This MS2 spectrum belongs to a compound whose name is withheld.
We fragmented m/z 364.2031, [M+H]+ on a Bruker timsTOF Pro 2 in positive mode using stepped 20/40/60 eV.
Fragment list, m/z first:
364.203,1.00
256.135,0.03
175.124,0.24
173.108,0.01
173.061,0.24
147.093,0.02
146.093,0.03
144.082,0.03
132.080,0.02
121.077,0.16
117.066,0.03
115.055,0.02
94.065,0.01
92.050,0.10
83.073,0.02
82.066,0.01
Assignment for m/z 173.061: C11H9O2+. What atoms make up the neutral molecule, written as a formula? C22H25N3O2. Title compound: 3,7-dimethyl-N-{1-[(pyridin-2-yl)methyl]piperidin-4-yl}-1-benzofuran-2-carboxamide. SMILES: C(c1ccccn1)N1CCC(NC(=O)c2oc3c(C)cccc3c2C)CC1.
